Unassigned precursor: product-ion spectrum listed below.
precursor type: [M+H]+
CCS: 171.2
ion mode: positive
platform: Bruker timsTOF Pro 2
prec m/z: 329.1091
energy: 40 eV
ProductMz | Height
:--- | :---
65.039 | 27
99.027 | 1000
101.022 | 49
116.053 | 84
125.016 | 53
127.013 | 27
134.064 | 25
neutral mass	328.1012
precursor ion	C15H22ClN2O2S+
fragments	125.016 C7H6Cl+; 116.053 C5H10NS+; 99.027 C5H7S+
diagnostic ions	125.016 = chlorobenzyl
formula	C15H21ClN2O2S
rdbe	6
groups	alcohol, urea, thioether, benzene ring, aryl chloride
smiles	O=C(NCCCc1ccc(Cl)cc1)NCC1(O)CCSC1
